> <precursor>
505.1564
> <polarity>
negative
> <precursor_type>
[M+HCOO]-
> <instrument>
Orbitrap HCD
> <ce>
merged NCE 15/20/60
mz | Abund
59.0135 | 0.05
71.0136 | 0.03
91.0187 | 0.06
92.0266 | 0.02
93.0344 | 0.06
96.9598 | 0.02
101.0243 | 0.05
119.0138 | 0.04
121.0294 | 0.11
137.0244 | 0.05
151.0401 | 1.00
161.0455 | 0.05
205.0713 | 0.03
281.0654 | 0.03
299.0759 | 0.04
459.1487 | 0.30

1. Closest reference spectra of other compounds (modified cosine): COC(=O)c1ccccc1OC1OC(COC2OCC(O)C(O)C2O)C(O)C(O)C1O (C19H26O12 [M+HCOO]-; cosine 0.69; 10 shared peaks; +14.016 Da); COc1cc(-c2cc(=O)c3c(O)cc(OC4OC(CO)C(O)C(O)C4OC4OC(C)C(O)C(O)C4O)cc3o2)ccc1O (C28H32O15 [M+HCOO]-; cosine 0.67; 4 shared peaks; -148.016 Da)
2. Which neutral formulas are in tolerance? C20H28O12 (+0.3 ppm), C15H33N4O6PS2 (+0.6 ppm), C14H21FN10O7 (+0.7 ppm), C21H32O7S2 (-1.6 ppm), C12H26F2N10O3S2 (-3.7 ppm); 144 CHNOPSFCl formulas within 5 ppm
3. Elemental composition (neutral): C20H28O12
4. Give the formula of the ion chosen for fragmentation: C21H29O14-
5. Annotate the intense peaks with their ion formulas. 459.1487 C20H27O12-, 151.0401 C8H7O3-, 121.0294 C7H5O2-
6. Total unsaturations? 7
7. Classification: Carbohydrates and carbohydrate conjugates
8. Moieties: ester; alcohol; methoxy; glycoside; benzene ring
9. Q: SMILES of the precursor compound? COC(=O)c1ccccc1OC1OC(CO)C(O)C(O)C1OC1OC(C)C(O)C(O)C1O
